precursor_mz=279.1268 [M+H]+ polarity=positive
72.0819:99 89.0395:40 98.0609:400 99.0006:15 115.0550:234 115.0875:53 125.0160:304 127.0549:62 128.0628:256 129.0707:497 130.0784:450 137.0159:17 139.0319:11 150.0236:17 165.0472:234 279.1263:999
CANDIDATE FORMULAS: C15H19ClN2O (+3.4 ppm), C10H16F6N2 (-8.1 ppm), C16H14N4O (+9.9 ppm); 22 CHNOPSFCl formulas within 10 ppm
FORMULA: C15H19ClN2O
FRAGMENTS: 130.0784 C10H10+; 129.0707 C10H9+; 128.0628 C10H8+; 125.0160 C7H6Cl+; 98.0609 C5H8NO+
GROUPS: urea, benzene ring, pyrrolidine, aryl chloride
SMILES: O=C(NC1CC(c2ccccc2Cl)C1)N1CCCC1
INSTRUMENT: Bruker timsTOF Pro 2
COLLISION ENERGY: stepped 20/40/60 eV
